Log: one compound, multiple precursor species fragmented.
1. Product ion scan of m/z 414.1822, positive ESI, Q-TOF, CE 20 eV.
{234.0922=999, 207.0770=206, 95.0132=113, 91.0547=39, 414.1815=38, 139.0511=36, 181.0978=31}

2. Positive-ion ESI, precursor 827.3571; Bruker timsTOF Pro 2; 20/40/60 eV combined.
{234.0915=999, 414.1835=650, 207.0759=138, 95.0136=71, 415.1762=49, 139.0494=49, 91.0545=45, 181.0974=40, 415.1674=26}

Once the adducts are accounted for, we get 413.1749 from 414.1822 as [M+H]+; 413.1749 from 827.3571 as [2M+H]+.
1. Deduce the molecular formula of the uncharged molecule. C25H23N3O3
2. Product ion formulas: from the [M+H]+ precursor, 234.0922 C16H12NO+; 207.0770 C10H11N2O3+; 139.0511 C6H7N2O2+; 95.0132 C5H3O2+; 91.0547 C7H7+
3. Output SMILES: O=C(c1ccco1)N1CCN(C(=O)c2cc3ccccc3n2Cc2ccccc2)CC1
